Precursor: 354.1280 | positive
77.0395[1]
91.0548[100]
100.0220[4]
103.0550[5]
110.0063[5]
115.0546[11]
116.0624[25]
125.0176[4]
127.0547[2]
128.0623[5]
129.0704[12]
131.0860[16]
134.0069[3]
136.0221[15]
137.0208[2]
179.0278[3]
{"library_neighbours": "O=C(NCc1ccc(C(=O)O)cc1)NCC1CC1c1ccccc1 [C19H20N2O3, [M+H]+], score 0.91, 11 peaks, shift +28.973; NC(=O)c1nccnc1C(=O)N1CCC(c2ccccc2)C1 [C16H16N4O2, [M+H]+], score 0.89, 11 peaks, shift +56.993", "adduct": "[M+H]+", "formula": "C19H19N3O2S", "precursor_ion": "C19H20N3O2S+", "fragments": "131.0860 C10H11+; 129.0704 C10H9+; 128.0623 C10H8+; 125.0176 C5H5N2S+; 116.0624 C9H8+; 115.0546 C9H7+; 103.0550 C8H7+; 91.0548 C7H7+", "diagnostic_ions": "91.0548 = benzyl/tropylium", "smiles": "O=C(CCc1nc(-c2cccs2)no1)N1CCC1Cc1ccccc1", "instrument": "Bruker timsTOF Pro 2", "collision_energy": "60 eV", "ccs": "184.5"}
